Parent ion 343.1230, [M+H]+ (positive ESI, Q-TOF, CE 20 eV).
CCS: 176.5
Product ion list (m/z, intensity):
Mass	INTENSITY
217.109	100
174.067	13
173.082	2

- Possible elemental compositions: C11H24Cl2N6S (-0.9 ppm), C9H20ClFN8OS (+1.1 ppm), C17H18N4O2S (+2.0 ppm); 79 CHNOPSFCl formulas within 10 ppm
- What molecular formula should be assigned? C17H18N4O2S
- Molecular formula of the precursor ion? C17H19N4O2S+
- Functional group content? amide; benzene ring; pyrazole
- Candidate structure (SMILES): Cn1ncc(C(=O)NCCS(=O)c2ccccc2)c1-n1cccc1
